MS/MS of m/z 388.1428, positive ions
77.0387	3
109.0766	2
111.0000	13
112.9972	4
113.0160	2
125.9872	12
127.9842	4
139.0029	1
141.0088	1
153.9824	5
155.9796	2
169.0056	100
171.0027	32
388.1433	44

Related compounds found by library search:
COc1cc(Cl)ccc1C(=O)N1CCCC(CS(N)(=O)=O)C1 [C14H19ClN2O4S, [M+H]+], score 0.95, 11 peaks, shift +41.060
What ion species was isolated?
[M+H]+
What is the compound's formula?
C20H22ClN3O3
Which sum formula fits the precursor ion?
C20H23ClN3O3+
Label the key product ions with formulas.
169.0056 C8H6ClO2+, 111.0000 C6H4Cl+, 77.0387 C6H5+
Which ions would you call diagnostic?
77.0387 = phenyl
Write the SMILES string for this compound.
COc1ccc(Cl)cc1C(=O)N1CCC(C(=O)NCc2cccnc2)CC1
Instrument:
Bruker timsTOF Pro 2
Energy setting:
20/40/60 eV combined
CCS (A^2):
184.6
